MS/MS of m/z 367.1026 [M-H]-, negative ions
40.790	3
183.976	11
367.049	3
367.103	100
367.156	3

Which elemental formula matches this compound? C17H25BrN2O2. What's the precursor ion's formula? C17H24BrN2O2-. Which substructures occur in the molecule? amide, alcohol, tertiary amine, benzene ring, piperidine, aryl bromide. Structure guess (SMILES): Cc1cc(NC(=O)C(C)N2CCCC(C(C)O)C2)ccc1Br. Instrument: Orbitrap ID-X. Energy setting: NCE 20%.
